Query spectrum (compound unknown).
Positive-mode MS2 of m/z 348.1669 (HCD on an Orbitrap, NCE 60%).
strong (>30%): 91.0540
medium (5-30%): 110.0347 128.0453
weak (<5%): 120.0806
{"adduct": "[M+H]+", "fragments": "110.0347 C4H4N3O+; 91.0540 C7H7+", "diagnostic_ions": "91.0540 = benzyl/tropylium", "formula": "C16H21N5O4", "rdbe": "9", "groups": "amide; alcohol; secondary amine; benzene ring; imidazole", "smiles": "NC(=O)c1ncn(C2OC(CNCc3ccccc3)C(O)C2O)c1N"}
